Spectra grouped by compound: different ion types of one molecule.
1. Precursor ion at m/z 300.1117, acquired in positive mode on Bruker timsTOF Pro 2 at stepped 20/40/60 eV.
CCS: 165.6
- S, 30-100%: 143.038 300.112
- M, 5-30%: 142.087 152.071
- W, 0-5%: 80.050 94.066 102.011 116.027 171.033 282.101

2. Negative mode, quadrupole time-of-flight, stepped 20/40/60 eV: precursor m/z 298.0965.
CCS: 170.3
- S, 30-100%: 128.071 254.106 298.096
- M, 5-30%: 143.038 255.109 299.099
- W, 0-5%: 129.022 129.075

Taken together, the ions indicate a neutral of 299.1044 from 300.1117 as [M+H]+; 299.1038 from 298.0965 as [M-H]-.
Elemental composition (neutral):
C13H18ClN3O3
Major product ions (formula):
from the [M-H]- precursor, 254.106 C12H17ClN3O-; 143.038 C6H8ClN2-; 129.022 C5H6ClN2-; 128.071 C6H10NO2-
Resolved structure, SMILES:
Cc1nn(CC(=O)N2CCCC(C(=O)O)C2)c(C)c1Cl
Proper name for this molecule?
1-[2-(4-chloro-3,5-dimethyl-1H-pyrazol-1-yl)acetyl]piperidine-3-carboxylic acid
